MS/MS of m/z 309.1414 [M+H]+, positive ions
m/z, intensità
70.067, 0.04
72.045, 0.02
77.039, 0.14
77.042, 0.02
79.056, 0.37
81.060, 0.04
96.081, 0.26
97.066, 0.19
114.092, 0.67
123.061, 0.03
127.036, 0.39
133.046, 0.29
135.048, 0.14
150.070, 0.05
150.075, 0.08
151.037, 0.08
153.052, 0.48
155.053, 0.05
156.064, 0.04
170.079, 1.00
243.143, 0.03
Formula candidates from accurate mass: C17H22FO2P (-0.1 ppm), C16H18F2N2O2 (+1.6 ppm), C11H21FN4O3S (+7.4 ppm), C14H17F5N2 (+9.5 ppm); 31 CHNOPSFCl formulas within 10 ppm. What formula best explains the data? C16H18F2N2O2. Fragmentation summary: 170.079 C9H10F2N+, 153.052 C9H7F2+, 135.048 C8H6FN+, 127.036 C7H5F2+, 114.092 C6H12NO+, 97.066 C6H9O+, 96.081 C6H10N+, 77.039 C6H5+. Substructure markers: 77.039 = phenyl. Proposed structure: O=C(NC1CC2CCC1O2)NC1CC1c1ccc(F)cc1F. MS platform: Bruker timsTOF Pro 2. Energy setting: 40 eV. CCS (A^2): 168.2.
